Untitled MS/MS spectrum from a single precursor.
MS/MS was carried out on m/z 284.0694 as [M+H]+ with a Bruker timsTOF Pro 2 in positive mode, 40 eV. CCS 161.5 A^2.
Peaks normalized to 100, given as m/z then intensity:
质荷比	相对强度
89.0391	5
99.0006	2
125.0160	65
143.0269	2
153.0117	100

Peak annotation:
153.0117 C8H6ClO+; 125.0160 C7H6Cl+; 89.0391 C7H5+
Provide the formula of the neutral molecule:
C13H14ClNO4
Rings/DBs:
7
Predicted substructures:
carboxylic acid, amide, benzene ring, morpholine, aryl chloride
Annotation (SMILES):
Cc1cc(C(=O)N2CCOC(C(=O)O)C2)ccc1Cl
What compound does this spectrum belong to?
4-(4-chloro-3-methylbenzoyl)morpholine-2-carboxylic acid
